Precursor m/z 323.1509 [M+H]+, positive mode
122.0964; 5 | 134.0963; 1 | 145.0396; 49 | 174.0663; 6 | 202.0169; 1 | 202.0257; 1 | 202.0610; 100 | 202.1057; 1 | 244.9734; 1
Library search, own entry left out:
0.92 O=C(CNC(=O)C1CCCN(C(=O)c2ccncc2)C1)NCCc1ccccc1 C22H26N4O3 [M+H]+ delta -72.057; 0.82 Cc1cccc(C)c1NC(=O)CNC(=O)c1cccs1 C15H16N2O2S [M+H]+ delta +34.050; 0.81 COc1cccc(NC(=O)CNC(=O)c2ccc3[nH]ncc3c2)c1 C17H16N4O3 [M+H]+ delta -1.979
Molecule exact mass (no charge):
322.1430
Molecular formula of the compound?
C18H18N4O2
Precursor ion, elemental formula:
C18H19N4O2+
For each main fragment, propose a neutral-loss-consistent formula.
202.0610 C10H8N3O2+, 174.0663 C9H8N3O+, 145.0396 C8H5N2O+
Compound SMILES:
c1n[nH]c2ccc(C(=O)NCC(=O)Nc3c(C)cccc3C)cc12
Identify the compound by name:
N-(2,6-dimethylphenyl)-2-[(1H-indazol-5-yl)formamido]acetamide
Which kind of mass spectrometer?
Orbitrap ID-X
CE:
15% (normalized)
